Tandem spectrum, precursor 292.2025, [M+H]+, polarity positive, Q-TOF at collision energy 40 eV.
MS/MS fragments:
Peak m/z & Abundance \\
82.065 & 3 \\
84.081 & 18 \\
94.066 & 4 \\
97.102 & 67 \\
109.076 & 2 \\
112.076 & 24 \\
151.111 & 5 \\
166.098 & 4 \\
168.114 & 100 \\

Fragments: 168.114 C8H14N3O+, 151.111 C10H15O+, 112.076 C6H10NO+, 97.102 C7H13+, 84.081 C5H10N+
Diagnostic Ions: 84.081 = tetrahydropyridinium (piperidine type)
Formula: C16H25N3O2
Rdbe: 6
Groups: amide, piperidine
Smiles: Cc1noc(C2CCN(C(=O)C3CCCC(C)C3)CC2)n1
